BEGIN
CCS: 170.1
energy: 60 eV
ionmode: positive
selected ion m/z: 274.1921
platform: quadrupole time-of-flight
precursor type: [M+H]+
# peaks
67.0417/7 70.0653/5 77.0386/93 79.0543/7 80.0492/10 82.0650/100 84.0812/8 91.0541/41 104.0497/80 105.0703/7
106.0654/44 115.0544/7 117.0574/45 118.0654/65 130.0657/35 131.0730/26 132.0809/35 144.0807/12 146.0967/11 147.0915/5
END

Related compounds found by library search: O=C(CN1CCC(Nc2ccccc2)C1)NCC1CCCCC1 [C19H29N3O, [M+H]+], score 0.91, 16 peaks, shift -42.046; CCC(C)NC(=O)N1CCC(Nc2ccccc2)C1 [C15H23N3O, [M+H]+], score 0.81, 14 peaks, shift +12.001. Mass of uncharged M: 273.1841. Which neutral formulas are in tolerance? C16H23N3O (+2.6 ppm), C14H28NO2P (-3.4 ppm), C15H28ClNO (-4.1 ppm), C11H23F4N3 (+7.4 ppm), C9H20FN9 (+8.2 ppm); 7 CHNOPSFCl formulas within 10 ppm. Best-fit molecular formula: C16H23N3O. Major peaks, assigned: 118.0654 C8H8N+; 117.0574 C8H7N+; 104.0497 C7H6N+; 82.0650 C5H8N+; 77.0386 C6H5+. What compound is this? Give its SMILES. O=C(CN1CCC(Nc2ccccc2)C1)NCC1CC1.
